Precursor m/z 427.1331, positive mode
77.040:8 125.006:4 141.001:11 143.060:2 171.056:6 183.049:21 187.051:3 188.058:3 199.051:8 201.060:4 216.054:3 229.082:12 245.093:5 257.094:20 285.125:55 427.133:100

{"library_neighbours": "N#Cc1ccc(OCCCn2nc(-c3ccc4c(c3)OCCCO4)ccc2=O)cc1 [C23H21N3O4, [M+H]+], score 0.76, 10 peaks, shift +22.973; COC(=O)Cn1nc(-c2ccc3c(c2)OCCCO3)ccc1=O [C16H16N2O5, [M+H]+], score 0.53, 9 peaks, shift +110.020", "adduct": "[M+H]+", "formula": "C22H22N2O5S", "fragments": "285.125 C16H17N2O3+, 183.049 C9H11O2S+, 141.001 C6H5O2S+", "smiles": "O=c1ccc(-c2ccc3c(c2)OCCCO3)nn1CCCS(=O)(=O)c1ccccc1", "instrument": "Bruker timsTOF Pro 2", "collision_energy": "stepped 20/40/60 eV", "ccs": "202.8"}
